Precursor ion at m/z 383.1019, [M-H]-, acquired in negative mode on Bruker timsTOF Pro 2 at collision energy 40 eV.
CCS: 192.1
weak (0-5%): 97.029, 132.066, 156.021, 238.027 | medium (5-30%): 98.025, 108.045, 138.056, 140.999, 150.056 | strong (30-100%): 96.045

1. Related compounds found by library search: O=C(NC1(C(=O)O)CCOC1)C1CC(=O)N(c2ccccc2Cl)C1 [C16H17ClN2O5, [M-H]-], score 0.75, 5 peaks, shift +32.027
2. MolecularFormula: C17H21ClN2O6
3. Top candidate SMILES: COCC(C)(NC(=O)C1CC(=O)N(c2cc(Cl)ccc2OC)C1)C(=O)O
